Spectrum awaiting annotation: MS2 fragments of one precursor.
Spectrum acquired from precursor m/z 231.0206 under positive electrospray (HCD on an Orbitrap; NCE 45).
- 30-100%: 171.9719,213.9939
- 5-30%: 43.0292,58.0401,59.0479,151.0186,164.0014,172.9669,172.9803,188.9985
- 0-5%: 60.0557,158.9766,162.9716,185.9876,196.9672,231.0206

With [M+H]+ as the ion type, we get M = 231.0206 - 1.0073 = 230.0133.
Accurate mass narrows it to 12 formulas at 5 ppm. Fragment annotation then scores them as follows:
C6H6F4N2OS -1.6 ppm, 56%
C5H9Cl2FN4O -1.8 ppm, 67%
C5H11ClN2O4S +2.3 ppm, 29%
C8H8Cl2N4 +3.1 ppm, 90%
The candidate C8H8Cl2N4 wins on explained fragment intensity; error +3.1 ppm, RDBE 6.
Which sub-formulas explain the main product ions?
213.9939 C8H6Cl2N3+, loss of ammonia (H3N)
196.9672 C8H3Cl2N2+, loss of H6N2
172.9803 C7H5Cl2N+, loss of CH4N3
171.9719 C7H4Cl2N+, loss of CH5N3
60.0557 CH6N3+, loss of C7H3Cl2N
59.0479 CH5N3+, loss of C7H4Cl2N
58.0401 CH4N3+, loss of C7H5Cl2N
43.0292 CH3N2+, loss of C7H6Cl2N2
It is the C8H8Cl2N4 compound drawn as NC(N)=NN=Cc1cccc(Cl)c1Cl.
